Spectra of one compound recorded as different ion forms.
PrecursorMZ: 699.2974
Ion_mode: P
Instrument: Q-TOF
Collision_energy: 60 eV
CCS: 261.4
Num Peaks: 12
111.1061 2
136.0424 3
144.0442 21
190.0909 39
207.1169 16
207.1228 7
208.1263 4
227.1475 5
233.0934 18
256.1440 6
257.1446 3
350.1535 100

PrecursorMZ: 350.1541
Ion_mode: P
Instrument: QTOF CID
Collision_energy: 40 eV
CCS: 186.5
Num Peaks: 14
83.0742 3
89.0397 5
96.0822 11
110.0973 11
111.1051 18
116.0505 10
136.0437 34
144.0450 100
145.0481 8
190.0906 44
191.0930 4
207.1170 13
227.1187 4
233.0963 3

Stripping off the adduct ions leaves 349.1451 from 699.2974 as [2M+H]+, 349.1468 from 350.1541 as [M+H]+.
Which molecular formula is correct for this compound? C17H23N3O3S. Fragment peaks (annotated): from the [M+H]+ precursor, 190.0906 C8H16NO2S+; 144.0450 C9H6NO+; 136.0437 C4H10NO2S+; 111.1051 C7H13N+; 110.0973 C7H12N+. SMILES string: CS(=O)(=O)CCN1CCC(NC(=O)c2cc3ccccc3[nH]2)CC1.
